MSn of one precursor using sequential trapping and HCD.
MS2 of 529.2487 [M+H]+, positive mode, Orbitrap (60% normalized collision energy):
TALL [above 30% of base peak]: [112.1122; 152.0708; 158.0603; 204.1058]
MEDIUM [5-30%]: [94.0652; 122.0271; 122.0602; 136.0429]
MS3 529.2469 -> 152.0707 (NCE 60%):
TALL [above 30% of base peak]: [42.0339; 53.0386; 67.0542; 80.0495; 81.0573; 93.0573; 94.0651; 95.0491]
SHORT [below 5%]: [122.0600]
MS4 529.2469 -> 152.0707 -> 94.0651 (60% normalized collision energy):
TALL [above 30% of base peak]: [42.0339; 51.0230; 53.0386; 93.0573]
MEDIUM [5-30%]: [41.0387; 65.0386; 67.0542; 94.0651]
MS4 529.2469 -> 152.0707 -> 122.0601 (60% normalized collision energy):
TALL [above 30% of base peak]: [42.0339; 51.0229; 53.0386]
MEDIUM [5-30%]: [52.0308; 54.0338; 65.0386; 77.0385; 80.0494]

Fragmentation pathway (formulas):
C27H37N4O5S+ -(C19H27N3O3S)-> C8H10NO2+ -(C2H2O2)-> C6H8N+
C27H37N4O5S+ -(C19H27N3O3S)-> C8H10NO2+ -(CH2O)-> C7H8NO+
1. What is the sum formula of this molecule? C27H36N4O5S
2. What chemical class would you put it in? Indolecarboxylic acids and derivatives
3. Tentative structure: CCS(=O)(=O)N1CCC(C(C)n2c(C)c(C(=O)NCc3c(OC)cc(C)[nH]c3=O)c3ccccc32)CC1
